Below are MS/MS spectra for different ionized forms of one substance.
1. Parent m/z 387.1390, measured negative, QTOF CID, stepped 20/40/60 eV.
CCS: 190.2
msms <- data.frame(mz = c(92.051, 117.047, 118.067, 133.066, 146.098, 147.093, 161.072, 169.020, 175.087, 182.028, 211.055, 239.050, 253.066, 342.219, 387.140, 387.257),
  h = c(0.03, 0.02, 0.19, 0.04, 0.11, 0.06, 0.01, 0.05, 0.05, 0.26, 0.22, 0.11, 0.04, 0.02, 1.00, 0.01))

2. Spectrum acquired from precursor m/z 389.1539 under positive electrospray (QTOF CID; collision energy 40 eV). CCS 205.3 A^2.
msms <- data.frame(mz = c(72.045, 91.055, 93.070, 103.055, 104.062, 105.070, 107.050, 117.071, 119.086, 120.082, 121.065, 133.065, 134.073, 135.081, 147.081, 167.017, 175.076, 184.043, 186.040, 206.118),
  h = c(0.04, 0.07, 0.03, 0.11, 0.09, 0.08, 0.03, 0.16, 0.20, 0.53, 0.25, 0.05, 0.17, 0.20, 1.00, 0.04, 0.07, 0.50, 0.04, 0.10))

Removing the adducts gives 388.1463 from 387.1390 as [M-H]-, 388.1466 from 389.1539 as [M+H]+.
Question: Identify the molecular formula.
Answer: C20H24N2O4S
Question: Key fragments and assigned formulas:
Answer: from the [M+H]+ precursor, 184.043 C8H10NO2S+, 147.081 C10H11O+, 121.065 C8H9O+, 120.082 C8H10N+, 119.086 C9H11+
Question: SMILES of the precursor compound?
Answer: CC(c1ccc(S(N)(=O)=O)cc1)N(C)C(=O)COc1ccc2c(c1)CCC2
